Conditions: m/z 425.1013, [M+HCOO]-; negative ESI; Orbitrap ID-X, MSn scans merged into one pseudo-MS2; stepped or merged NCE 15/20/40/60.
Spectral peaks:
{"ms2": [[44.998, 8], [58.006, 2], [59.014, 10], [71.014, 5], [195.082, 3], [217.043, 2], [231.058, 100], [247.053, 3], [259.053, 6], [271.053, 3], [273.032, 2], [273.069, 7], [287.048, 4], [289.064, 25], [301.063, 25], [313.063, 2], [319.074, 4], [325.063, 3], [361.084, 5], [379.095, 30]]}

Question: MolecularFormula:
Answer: C19H21ClO6
Question: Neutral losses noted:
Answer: CH2O2 (formic acid from the adduct) to 379.095
Question: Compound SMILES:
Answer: OCC1OC(c2ccc(Cl)c(Cc3ccc(O)cc3)c2)C(O)C(O)C1O
